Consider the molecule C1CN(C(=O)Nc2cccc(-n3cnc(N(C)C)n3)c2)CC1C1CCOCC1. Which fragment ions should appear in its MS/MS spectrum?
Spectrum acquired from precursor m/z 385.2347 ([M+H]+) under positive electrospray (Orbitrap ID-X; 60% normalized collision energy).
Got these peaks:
230.1039 [100] C11H12N5O+; 215.0803 [28]; 175.0867 [18] C10H11N2O+; 214.0726 [9] C10H8N5O+; 187.0615 [8] C9H7N4O+; 71.0603 [6] C3H7N2+; 228.0881 [5] C11H10N5O+; 159.0552 [5] C9H7N2O+
